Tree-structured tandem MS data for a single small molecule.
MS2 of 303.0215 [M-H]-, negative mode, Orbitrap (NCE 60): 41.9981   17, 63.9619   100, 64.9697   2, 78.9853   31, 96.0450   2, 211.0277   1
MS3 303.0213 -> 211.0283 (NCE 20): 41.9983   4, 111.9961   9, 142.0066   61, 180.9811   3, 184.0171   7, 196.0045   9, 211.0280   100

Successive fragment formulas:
C11H12ClN2O4S- -(C2H4O2S)-> C9H8ClN2O2-
- Give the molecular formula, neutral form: C11H13ClN2O4S
- Write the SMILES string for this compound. COc1ncc(C(=O)NC2CCS(=O)(=O)C2)cc1Cl
